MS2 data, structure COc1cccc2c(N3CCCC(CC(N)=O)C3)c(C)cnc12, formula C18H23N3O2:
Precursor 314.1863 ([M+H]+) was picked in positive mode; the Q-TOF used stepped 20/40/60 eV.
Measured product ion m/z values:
314.188 100 C18H24N3O2+
240.126 12 C15H16N2O+
174.082 8 C10H10N2O+
159.070 7 C10H9NO+
239.119 6 C15H15N2O+
187.088 5 C11H11N2O+
201.103 4 C12H13N2O+
189.103 4 C11H13N2O+
213.103 3 C13H13N2O+
199.088 3 C12H11N2O+
225.103 3 C14H13N2O+
185.073 3 C11H9N2O+
212.095 3 C13H12N2O+
211.088 3 C13H11N2O+
131.071 3
130.066 2 C9H8N+
